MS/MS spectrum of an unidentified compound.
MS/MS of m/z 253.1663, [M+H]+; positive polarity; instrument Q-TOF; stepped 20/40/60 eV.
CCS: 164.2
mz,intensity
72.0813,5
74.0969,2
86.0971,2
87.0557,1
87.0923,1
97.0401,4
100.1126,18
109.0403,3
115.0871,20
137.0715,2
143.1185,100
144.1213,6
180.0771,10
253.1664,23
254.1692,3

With [M+H]+ as the ion type, we get M = 253.1663 - 1.0073 = 252.1590.
Exam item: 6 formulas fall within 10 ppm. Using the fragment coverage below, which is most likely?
C12H20N4O2 +1.6 ppm, 95%
C9H21FN4O3 -3.0 ppm, 84%
C10H25N2O3P -5.0 ppm, 84%
Top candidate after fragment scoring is C12H20N4O2 at +1.6 ppm with RDBE 5.
Peak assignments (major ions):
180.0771 C8H10N3O2+, loss of diethylamine (C4H11N)
143.1185 C7H15N2O+, loss of C5H6N2O
115.0871 C5H11N2O+, loss of C7H10N2O
109.0403 C5H5N2O+, loss of C7H16N2O
100.1126 C6H14N+, loss of C6H7N3O2
97.0401 C4H5N2O+, loss of C8H16N2O
72.0813 C4H10N+, loss of C8H11N3O2
Conclusion: 3-cyclopropyl-N-[2-(diethylamino)ethyl]-1,2,4-oxadiazole-5-carboxamide, C12H20N4O2, CCN(CC)CCNC(=O)c1nc(C2CC2)no1.
